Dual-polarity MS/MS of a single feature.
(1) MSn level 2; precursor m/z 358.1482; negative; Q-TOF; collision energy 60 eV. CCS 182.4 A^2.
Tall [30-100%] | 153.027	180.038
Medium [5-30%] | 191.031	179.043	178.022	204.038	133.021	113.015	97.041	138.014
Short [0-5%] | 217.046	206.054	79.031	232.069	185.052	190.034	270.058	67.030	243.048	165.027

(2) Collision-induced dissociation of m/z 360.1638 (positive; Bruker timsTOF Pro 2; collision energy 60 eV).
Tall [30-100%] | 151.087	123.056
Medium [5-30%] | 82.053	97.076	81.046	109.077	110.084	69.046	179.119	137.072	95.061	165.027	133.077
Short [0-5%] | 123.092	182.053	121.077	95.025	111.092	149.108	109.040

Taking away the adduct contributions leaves 359.1555 from 358.1482 as [M-H]-, 359.1565 from 360.1638 as [M+H]+.
Question: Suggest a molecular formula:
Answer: C18H19F2N5O
Question: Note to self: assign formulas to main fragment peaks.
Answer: from the [M+H]+ precursor, 151.087 C8H11N2O+, 123.056 C6H7N2O+, 97.076 C5H9N2+, 82.053 C4H6N2+, 69.046 C3H5N2+
Question: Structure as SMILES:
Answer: CCn1ccnc1C1OCCCC1Nc1ncnc2cc(F)c(F)cc12
